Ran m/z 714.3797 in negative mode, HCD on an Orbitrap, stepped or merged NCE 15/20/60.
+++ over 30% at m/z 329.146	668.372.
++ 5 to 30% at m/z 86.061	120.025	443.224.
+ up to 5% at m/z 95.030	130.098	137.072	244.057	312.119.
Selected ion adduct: [M+HCOO]-
Enter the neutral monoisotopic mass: 669.3814
Formula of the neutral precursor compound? C35H49F2N7O4
Assign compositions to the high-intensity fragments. 668.372 C35H48F2N7O4-, 120.025 C7H3FN-, 95.030 C6H4F-, 86.061 C4H8NO-
Classification: Carboxylic acids and derivatives / Amino acids, peptides, and analogues
Which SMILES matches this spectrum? CCC(CC)(NC(=O)C(C)C)C(=O)NC(CCCN=C(N)N)C(=O)NC1(C(=O)NC(c2ccc(F)cc2)c2ccc(F)cc2)CCCC1
